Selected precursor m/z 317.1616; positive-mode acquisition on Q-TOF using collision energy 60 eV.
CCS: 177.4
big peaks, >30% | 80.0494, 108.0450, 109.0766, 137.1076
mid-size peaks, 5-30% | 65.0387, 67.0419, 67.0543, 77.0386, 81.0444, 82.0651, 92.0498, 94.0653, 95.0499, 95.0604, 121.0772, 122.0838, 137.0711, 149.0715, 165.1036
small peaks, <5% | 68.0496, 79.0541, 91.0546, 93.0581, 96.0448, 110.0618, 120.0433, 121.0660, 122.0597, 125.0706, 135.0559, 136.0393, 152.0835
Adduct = [M+H]+
Neutral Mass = 316.1535
Precursor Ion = C16H21N4O3+
Fragments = 165.1036 C9H13N2O+; 149.0715 C8H9N2O+; 137.1076 C8H13N2+; 109.0766 C6H9N2+; 108.0450 C6H6NO+; 92.0498 C6H6N+; 82.0651 C5H8N+; 80.0494 C5H6N+
Formula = C16H20N4O3
Rdbe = 9
Groups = amide; phenol; pyridine
Smiles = CCc1n[nH]c(=O)c(CNC(=O)c2cc(C)cc(O)n2)c1CC
Name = N-[(5,6-diethyl-3-oxo-2,3-dihydropyridazin-4-yl)methyl]-6-hydroxy-4-methylpyridine-2-carboxamide
